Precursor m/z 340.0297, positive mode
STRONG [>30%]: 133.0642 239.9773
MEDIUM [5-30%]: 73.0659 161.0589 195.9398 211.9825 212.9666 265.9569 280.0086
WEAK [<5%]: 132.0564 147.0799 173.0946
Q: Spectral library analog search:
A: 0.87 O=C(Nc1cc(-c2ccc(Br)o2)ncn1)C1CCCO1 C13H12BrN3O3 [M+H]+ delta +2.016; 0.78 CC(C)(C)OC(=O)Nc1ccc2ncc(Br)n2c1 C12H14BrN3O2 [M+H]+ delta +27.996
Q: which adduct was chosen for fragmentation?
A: [M+H]+
Q: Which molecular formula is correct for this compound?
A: C13H14BrN3O3
Q: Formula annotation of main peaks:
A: 280.0086 C11H11BrN3O+; 239.9773 C8H7BrN3O+; 211.9825 C7H7BrN3+
Q: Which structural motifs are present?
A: amide, methoxy, furan, pyrimidine, aryl bromide
Q: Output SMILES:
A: CCC(OC)C(=O)Nc1cc(-c2ccc(Br)o2)ncn1
Q: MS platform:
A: Bruker timsTOF Pro 2
Q: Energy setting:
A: 40 eV
Q: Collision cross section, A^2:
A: 172.9
